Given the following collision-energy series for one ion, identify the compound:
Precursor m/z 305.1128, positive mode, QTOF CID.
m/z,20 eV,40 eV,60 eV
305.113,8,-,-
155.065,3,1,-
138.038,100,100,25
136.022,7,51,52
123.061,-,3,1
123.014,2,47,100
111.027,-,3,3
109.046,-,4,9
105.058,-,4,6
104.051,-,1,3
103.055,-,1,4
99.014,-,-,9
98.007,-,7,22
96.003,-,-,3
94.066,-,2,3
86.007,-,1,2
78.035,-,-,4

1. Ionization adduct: [M+H]+
2. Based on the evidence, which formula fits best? C16H17FN2OS
3. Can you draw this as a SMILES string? O=C(CCc1ccc(F)cc1)NC(c1nccs1)C1CC1
